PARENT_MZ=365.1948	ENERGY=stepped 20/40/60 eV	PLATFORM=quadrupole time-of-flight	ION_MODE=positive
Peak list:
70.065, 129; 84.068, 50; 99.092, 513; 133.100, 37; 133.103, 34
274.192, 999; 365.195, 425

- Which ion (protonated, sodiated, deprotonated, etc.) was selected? [M+Na]+
- MolecularFormula: C19H26N4O2
- Write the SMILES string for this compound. c1(CCNC(=O)N2CCN(Cc3ccon3)CC2)cc(C)cc(C)c1
